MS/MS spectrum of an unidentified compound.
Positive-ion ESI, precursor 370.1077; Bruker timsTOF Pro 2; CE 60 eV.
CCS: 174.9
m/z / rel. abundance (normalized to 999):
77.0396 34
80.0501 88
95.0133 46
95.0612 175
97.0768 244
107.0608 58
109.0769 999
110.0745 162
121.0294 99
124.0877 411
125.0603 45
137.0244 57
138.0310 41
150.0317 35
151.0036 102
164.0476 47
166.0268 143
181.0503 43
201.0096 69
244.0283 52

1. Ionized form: [M+H]+
2. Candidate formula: C15H19N3O6S
3. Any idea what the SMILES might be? COc1cc(S(=O)(=O)NCc2cc(C)nn2C)cc(C(=O)O)c1OC
